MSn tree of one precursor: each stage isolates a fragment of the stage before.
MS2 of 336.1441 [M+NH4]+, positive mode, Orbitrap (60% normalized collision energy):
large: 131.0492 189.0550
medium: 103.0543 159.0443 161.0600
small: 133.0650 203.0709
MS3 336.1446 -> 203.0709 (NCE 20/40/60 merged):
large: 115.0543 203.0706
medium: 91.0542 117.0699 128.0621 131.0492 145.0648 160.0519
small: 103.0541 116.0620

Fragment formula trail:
C17H22NO6+ -(C5H11NO3)-> C12H11O3+
Give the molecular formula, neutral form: C17H18O6. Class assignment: Phenylpropanoids and polyketides / Coumarins and derivatives. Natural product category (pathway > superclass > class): Shikimates and Phenylpropanoids / Coumarins. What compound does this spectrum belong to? Hainanmurpanin. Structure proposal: COc1ccc2ccc(=O)oc2c1C(OC(C)=O)C(=O)C(C)C.
